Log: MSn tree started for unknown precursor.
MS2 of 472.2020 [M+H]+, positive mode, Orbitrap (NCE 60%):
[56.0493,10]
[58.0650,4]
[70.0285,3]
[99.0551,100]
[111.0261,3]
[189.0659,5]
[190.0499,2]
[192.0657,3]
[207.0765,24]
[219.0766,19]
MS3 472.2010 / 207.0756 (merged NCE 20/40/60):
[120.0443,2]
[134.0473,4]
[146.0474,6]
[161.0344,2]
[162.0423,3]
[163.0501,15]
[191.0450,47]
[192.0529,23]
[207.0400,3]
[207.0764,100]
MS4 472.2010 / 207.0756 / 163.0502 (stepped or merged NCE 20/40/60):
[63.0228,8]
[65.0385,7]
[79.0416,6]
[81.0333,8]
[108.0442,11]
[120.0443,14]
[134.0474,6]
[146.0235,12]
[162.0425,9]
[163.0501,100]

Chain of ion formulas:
C23H30N5O4S+, minus C13H19N3OS gives C10H11N2O3+, minus C2H4O gives C8H7N2O2+
Q: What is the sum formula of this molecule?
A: C23H29N5O4S
Q: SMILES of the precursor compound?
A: c1(OC)cc2nc(CN(CC)C(=O)NCCN3CCc4sccc4C3)[nH]c(=O)c2cc1OC
